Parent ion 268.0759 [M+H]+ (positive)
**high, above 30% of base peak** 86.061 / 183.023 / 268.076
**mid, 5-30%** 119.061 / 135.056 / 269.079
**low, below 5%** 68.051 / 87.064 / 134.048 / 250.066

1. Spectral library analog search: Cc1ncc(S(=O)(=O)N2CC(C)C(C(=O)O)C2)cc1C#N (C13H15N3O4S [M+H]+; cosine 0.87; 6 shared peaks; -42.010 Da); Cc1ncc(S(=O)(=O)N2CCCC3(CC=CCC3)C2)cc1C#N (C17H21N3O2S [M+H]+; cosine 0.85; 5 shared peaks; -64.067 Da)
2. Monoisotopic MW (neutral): 267.0678
3. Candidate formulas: C11H13N3O3S (+3.2 ppm), C11H13F4NS (-7.0 ppm), C8H11F2N3O5 (+7.3 ppm), C13H11F2NO3 (-7.8 ppm), C12H14NO4P (+9.7 ppm); 29 CHNOPSFCl formulas within 10 ppm
4. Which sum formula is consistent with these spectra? C11H13N3O3S
5. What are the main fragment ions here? 183.023 C7H7N2O2S+, 119.061 C7H7N2+, 86.061 C4H8NO+, 68.051 C4H6N+
6. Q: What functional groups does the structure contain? alcohol; nitrile; sulfonamide; pyridine; pyrrolidine
7. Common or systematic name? 5-{[(3R)-3-hydroxypyrrolidin-1-yl]sulfonyl}-2-methylpyridine-3-carbonitrile
8. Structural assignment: Cc1ncc(S(=O)(=O)N2CCC(O)C2)cc1C#N
9. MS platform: Bruker timsTOF Pro 2
10. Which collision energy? 20 eV
11. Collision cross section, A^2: 161.3
